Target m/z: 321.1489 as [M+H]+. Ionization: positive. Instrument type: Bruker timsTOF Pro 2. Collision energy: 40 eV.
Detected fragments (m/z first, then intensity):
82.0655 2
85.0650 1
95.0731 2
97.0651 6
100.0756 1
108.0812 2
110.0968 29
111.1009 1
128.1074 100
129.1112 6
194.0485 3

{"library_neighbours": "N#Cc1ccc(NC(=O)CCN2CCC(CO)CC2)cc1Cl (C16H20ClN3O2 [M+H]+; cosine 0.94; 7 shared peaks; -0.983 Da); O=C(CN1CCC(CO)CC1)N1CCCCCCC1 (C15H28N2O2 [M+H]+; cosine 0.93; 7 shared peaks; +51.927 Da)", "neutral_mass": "320.1404", "formula": "C16H21ClN4O", "fragments": "128.1074 C7H14NO+; 110.0968 C7H12N+; 97.0651 C6H9O+", "rdbe": "8", "groups": "alcohol, tertiary amine, benzene ring, aryl chloride", "smiles": "Cn1c(CN2CCCC(O)CC2)nnc1-c1ccc(Cl)cc1"}
